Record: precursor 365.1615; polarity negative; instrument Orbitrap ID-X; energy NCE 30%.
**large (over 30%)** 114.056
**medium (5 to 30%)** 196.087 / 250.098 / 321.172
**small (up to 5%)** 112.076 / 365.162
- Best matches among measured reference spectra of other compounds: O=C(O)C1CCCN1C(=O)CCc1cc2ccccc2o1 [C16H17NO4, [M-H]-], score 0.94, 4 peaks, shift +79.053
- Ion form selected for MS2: [M-H]-
- Neutral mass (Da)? 366.1692
- Formula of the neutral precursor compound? C20H22N4O3
- Annotated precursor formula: C20H21N4O3-
- Main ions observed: 321.172 C19H21N4O-; 250.098 C15H12N3O-; 196.087 C12H10N3-; 114.056 C5H8NO2-
- Candidate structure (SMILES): Cc1nc2c3ccccc3nn2c(C)c1CCC(=O)N1CCCC1C(=O)O
